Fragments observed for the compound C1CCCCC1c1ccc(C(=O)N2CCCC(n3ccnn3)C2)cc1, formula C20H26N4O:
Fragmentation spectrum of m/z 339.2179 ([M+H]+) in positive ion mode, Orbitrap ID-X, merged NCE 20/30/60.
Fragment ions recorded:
339.2183 6 [C20H27N4O+], 270.1859 24 [C18H24NO+], 187.1118 100 [C13H15O+], 131.0852 3 [C10H11+], 117.0696 5 [C9H9+], 105.0696 3 [C8H9+], 105.0332 5 [C7H5O+], 91.0539 17 [C7H7+]
